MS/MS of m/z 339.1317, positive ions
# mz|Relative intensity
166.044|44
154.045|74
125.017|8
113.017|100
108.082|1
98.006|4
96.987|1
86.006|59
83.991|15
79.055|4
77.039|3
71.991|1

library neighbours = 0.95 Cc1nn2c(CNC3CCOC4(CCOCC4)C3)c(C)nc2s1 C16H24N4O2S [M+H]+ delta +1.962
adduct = [M+H]+
candidate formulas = C13H27N2O2PS2 (-2.2 ppm), C9H21F3N4O4S (+2.6 ppm), C15H22N4OS2 (+2.7 ppm), C11H20ClFN6O3 (-7.5 ppm); 70 CHNOPSFCl formulas within 10 ppm
formula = C15H22N4OS2
smiles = n1c(C)c(CNC2CCOC3(CCSC3)C2)n2nc(C)sc12
instrument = Bruker timsTOF Pro 2
collision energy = 60 eV
ccs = 172.9
